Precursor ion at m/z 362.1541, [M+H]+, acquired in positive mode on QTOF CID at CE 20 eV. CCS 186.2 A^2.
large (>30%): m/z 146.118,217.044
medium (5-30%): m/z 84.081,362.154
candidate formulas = C18H23N3O3S (+2.2 ppm), C15H21F6NO2 (-2.3 ppm), C13H28ClNO8 (-9.7 ppm); 77 CHNOPSFCl formulas within 10 ppm
formula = C18H23N3O3S
fragments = 217.044 C11H9N2OS+, 146.118 C7H16NO2+, 84.081 C5H10N+
diagnostic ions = 84.081 = tetrahydropyridinium (piperidine type)
rdbe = 9
groups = alcohol, urea, benzene ring, piperidine, thiazole
smiles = c1nc(NC(=O)N2CCCC(OCCO)C2)sc1Cc1ccccc1
name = N-(5-benzyl-1,3-thiazol-2-yl)-3-(2-hydroxyethoxy)piperidine-1-carboxamide
